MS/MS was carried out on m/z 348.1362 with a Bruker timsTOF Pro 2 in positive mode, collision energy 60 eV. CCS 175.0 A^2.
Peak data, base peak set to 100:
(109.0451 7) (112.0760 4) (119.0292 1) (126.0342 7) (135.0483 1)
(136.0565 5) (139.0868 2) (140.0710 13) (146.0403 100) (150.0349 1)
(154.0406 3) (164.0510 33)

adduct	[M+H]+
candidate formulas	C17H18FN3O4 (+2.3 ppm), C14H25ClF3NOS (-2.4 ppm), C10H26N3O6PS (+2.7 ppm), C14H22ClF4NO2 (+4.0 ppm), C14H28ClF2NS2 (-8.8 ppm); 73 CHNOPSFCl formulas within 10 ppm
formula	C17H18FN3O4
precursor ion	C17H19FN3O4+
fragments	164.0510 C9H7FNO+, 146.0403 C9H5FN+, 140.0710 C7H10NO2+, 136.0565 C8H7FN+, 126.0342 C9H4N+, 112.0760 C6H10NO+, 109.0451 C7H6F+
diagnostic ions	109.0451 = fluorobenzyl
smiles	O=C1CC(C(=O)NCCN2C(=O)CCCC2=O)c2ccc(F)cc2N1
